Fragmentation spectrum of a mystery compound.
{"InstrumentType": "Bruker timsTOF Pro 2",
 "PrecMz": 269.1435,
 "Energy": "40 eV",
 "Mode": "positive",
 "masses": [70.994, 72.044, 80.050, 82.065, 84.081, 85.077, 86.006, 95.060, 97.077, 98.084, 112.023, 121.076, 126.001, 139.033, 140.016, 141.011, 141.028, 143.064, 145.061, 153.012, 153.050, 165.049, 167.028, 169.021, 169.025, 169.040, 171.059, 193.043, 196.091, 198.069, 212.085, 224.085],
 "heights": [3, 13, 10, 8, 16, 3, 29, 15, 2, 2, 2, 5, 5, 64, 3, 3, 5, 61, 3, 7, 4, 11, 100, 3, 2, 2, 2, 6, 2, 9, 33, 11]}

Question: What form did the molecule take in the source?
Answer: [M+H]+
Question: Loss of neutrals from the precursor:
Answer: C2H7N (dimethylamine or ethylamine) to 224.085
Question: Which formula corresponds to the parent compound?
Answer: C12H20N4OS
Question: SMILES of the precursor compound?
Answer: Cc1nc(N2CCN(C)CC2)sc1C(=O)N(C)C
